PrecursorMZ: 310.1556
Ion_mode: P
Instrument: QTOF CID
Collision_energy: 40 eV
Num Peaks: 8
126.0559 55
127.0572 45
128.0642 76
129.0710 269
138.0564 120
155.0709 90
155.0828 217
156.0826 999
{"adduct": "[M+H]+", "formula": "C18H19N3O2", "rdbe": "11", "smiles": "N#Cc1ccc2c(c1)CCCC2NCc1noc2c1COCC2"}
